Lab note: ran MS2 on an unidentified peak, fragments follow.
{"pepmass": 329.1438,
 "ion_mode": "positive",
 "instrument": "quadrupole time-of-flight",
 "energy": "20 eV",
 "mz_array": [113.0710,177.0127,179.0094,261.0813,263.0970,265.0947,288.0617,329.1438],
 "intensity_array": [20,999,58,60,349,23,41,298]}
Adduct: [M+H]+
Formula: C17H20N4OS
Smiles: C#CC(C)(C)N1CCN(C(=O)c2ccc(-c3cc[nH]n3)s2)CC1
Name: 1-(2-methylbut-3-yn-2-yl)-4-[5-(1H-pyrazol-3-yl)thiophene-2-carbonyl]piperazine
